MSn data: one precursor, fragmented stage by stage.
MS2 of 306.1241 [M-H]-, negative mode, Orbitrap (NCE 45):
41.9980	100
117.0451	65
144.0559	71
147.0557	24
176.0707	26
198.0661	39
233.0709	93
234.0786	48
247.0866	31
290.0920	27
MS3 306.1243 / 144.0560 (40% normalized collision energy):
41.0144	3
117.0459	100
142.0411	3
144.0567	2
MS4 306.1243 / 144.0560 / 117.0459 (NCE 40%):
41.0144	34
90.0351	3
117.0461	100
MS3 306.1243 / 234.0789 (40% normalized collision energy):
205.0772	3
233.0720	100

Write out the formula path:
C18H16N3O2-, minus C10H10O2 gives C8H6N3-, minus CHN gives C7H5N2-
C18H16N3O2-, minus C3H6NO gives C15H10N2O-
Q: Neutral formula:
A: C18H17N3O2
Q: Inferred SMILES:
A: c1cc(OC)ccc1C1Nc2ccccc2NC2=C1C(=O)NC2
